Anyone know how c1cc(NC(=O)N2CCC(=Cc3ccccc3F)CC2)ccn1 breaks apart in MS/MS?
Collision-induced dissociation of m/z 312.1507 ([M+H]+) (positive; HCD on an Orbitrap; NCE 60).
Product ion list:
mz|height|ion
96.044|36|C5H6NO+
109.045|54|C7H6F+
121.039|1000|C6H5N2O+
135.060|22|C9H8F+
146.052|26|C10H7F+
147.060|76|C10H8F+
150.071|23|
160.068|24|C11H9F+
